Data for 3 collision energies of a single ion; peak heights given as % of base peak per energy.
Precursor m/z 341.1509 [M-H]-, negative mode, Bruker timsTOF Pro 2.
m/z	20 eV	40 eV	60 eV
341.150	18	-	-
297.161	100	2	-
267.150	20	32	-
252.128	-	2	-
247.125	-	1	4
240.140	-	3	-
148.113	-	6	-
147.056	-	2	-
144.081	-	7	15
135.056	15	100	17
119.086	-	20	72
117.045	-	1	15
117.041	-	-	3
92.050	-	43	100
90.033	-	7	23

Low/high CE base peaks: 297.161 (C18H21N2O2-) / 92.050 (C6H6N-).
Fragments: 297.161 C18H21N2O2-, 267.150 C17H19N2O-, 144.081 C10H10N-, 135.056 C7H7N2O-, 119.086 C9H11-, 117.045 C7H5N2-, 92.050 C6H6N-, 90.033 C6H4N-
Formula: C19H22N2O4
Smiles: Cc1cc(C)c(C(CO)NC(=O)c2ccc(C(=O)O)c(C)n2)c(C)c1
